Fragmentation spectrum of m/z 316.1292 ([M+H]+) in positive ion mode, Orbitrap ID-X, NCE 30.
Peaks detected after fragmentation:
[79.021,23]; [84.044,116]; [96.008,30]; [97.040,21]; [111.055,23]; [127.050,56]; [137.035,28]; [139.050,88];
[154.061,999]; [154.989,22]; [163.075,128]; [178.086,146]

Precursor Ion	C16H18N3O4+
Fragments	178.086 C10H12NO2+; 163.075 C10H11O2+; 154.061 C6H8N3O2+; 139.050 C6H7N2O2+; 84.044 C4H6NO+
Formula	C16H17N3O4
Rdbe	10
Groups	amide; methoxy; benzene ring; pyrimidine
Smiles	O1CCC(NC(=O)c2cnc(OC)nc2)c2cc(OC)ccc21
